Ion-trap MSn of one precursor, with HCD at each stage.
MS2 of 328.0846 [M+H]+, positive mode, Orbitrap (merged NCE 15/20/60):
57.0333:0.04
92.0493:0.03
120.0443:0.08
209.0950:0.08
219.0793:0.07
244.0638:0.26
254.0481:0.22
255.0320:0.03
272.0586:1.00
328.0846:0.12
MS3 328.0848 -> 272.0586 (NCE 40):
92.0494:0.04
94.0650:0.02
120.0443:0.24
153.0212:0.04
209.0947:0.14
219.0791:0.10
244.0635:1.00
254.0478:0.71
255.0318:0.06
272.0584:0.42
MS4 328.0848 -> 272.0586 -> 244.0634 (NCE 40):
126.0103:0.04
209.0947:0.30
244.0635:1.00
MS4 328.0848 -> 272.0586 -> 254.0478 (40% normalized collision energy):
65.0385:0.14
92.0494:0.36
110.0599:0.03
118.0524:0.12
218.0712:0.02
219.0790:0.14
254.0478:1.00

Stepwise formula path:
C17H15ClN3O2+ -(C3H4O)-> C14H11ClN3O+ -(CO)-> C13H11ClN3+
C17H15ClN3O2+ -(C3H4O)-> C14H11ClN3O+ -(H2O)-> C14H9ClN3+
Question: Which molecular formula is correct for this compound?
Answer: C17H14ClN3O2
Question: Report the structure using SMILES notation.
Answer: CCC(=O)Nc1ccccc1-c1nc2cc(Cl)ccc2[nH]c1=O
